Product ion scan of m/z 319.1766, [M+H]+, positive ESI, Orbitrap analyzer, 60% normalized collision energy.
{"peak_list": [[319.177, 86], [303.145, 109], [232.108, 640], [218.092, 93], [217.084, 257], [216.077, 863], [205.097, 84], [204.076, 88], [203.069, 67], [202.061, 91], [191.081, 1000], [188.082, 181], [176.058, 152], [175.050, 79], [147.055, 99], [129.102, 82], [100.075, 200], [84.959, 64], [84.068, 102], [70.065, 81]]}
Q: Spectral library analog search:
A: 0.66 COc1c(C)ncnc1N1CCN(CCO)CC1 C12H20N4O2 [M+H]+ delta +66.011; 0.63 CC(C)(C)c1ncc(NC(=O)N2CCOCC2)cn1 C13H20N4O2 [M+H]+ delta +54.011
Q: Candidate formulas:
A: C16H22N4O3 (+0.4 ppm), C14H24F2N4S (+1.1 ppm), C11H23ClN8O (+3.1 ppm); 14 CHNOPSFCl formulas within 5 ppm
Q: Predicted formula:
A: C16H22N4O3
Q: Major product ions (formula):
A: 232.108 C12H14N3O2+, 216.077 C11H10N3O2+, 191.081 C10H11N2O2+
Q: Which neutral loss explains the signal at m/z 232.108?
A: C4H9NO
Q: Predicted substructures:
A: alcohol, methoxy, tertiary amine, benzene ring, piperazine, pyrimidine
Q: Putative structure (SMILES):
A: COc1cc2ncnc(N3CCN(CCO)CC3)c2cc1OC
